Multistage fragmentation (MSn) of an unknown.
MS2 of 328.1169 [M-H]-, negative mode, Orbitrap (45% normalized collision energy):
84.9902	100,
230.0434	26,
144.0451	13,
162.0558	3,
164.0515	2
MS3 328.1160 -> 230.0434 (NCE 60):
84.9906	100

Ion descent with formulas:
C16H17F3NO3- -(C6H10O)-> C10H7F3NO2-
What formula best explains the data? C16H18F3NO3. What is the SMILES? O=C(NC1CCC12CCOCC2)c1cccc(OC(F)(F)F)c1.
